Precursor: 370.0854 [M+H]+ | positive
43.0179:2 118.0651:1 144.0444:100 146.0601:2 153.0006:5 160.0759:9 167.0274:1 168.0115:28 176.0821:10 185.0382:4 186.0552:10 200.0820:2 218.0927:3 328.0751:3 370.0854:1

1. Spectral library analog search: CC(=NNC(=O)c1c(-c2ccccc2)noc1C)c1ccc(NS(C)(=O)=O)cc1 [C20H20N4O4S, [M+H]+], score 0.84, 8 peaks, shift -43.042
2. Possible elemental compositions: C18H15N3O4S (-0.6 ppm), C14H19F3NO3PS (+1.6 ppm), C17H13FN5O2P (-2.6 ppm); 69 CHNOPSFCl formulas within 5 ppm
3. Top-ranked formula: C18H15N3O4S
4. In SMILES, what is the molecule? CC(=NNC(=O)c1c(-c2ccccc2)noc1C)c1ccc(C(=O)O)s1
5. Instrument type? Orbitrap ID-X
6. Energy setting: 30% (normalized)
